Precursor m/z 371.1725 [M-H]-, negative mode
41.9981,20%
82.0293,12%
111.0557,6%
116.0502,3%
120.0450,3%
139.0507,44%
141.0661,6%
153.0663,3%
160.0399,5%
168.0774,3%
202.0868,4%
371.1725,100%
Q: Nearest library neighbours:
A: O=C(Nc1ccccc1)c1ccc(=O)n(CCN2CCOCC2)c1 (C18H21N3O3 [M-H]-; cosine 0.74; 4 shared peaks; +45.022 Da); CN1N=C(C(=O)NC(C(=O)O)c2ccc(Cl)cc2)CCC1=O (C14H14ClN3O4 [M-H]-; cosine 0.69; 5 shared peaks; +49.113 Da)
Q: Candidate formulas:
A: C19H24N4O4 (+0.1 ppm), C14H33ClN4OS2 (+3.6 ppm), C18H28O8 (+3.7 ppm); 37 CHNOPSFCl formulas within 5 ppm
Q: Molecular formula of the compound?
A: C19H24N4O4
Q: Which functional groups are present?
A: amide; benzene ring; pyrimidine
Q: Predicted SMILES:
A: CC(C)C(NC(=O)c1ccccc1)C(=O)NCc1cc(=O)n(C)c(=O)n1C
Q: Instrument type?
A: Orbitrap ID-X
Q: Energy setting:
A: NCE 20/45/60 merged
